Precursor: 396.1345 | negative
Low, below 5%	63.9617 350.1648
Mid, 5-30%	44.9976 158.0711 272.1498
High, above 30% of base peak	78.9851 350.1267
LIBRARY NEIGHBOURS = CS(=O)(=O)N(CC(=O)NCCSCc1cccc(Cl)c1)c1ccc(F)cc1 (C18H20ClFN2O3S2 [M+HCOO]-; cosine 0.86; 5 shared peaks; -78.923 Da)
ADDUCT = [M+HCOO]-
FORMULA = C15H21N5O3S
SMILES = Cc1cc(-c2ccncc2)nn1CCNC(=O)CN(C)S(C)(=O)=O
INSTRUMENT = Orbitrap ID-X
COLLISION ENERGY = NCE 20
